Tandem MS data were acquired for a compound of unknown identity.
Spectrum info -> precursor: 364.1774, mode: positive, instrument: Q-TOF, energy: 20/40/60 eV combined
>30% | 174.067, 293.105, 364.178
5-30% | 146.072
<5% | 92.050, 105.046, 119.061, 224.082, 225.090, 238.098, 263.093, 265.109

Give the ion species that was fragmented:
[M+H]+
Predicted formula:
C20H21N5O2
SMILES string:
Cc1nn(C)c2ncc(C(=O)Nc3cccc(C(=O)N4CCCC4)c3)cc12
